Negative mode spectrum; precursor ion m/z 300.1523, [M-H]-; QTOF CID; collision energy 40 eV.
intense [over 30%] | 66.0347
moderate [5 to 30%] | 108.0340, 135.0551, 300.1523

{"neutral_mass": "301.1590", "precursor_ion": "C17H19FN3O-", "fragments": "135.0551 C7H7N2O-, 108.0340 C5H4N2O-, 66.0347 C4H4N-", "formula": "C17H20FN3O", "rdbe": "9", "smiles": "C1CC(NC(=O)c2cc[nH]c2)CCN1Cc1ccc(F)cc1"}
